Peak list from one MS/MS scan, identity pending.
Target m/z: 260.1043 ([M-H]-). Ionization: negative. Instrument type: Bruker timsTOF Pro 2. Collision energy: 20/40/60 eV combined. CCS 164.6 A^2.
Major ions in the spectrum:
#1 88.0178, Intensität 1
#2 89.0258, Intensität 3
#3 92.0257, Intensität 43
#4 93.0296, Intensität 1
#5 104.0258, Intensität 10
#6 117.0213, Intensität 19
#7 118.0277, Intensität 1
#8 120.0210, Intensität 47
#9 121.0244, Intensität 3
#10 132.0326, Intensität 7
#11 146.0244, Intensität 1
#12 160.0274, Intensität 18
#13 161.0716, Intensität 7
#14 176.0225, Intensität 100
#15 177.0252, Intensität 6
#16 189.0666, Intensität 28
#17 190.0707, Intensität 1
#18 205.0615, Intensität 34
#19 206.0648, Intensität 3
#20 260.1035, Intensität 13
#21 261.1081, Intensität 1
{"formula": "C13H15N3O3", "rdbe": "8", "smiles": "CCOc1ccc(C(=O)Nc2nonc2CC)cc1"}
